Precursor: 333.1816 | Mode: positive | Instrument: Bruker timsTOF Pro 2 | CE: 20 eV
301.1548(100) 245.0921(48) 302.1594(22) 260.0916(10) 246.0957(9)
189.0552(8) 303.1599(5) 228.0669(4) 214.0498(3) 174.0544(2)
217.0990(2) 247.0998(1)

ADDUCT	[M+H]+
NEUTRAL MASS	332.1736
FORMULA	C18H24N2O4
SMILES	COCc1c(C(=O)N(C)CC(=O)NC(C)(C)C)oc2ccccc12
